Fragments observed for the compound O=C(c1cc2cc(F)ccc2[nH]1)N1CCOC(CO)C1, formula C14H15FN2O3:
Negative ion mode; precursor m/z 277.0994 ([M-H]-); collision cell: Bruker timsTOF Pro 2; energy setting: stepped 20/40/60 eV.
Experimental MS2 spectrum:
```
114.034  5
114.038  2
133.035  2
134.042  100
178.031  47
221.070  2
247.091  3
277.100  53
```
CCS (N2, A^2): 159.1
